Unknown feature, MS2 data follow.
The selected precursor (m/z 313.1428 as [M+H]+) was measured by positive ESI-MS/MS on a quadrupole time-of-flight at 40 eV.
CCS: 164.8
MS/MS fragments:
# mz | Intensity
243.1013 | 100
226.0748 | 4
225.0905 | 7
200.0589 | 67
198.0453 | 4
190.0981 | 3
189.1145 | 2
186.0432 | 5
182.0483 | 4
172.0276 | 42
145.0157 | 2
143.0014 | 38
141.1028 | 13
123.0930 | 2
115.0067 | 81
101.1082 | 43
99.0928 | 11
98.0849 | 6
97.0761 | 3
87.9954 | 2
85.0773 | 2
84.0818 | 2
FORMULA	C14H21ClN4O2
SMILES	CC(C)C(=O)N1CCCN(C(=O)Cn2cc(Cl)cn2)CC1
NAME	1-{4-[2-(4-chloro-1H-pyrazol-1-yl)acetyl]-1,4-diazepan-1-yl}-2-methylpropan-1-one
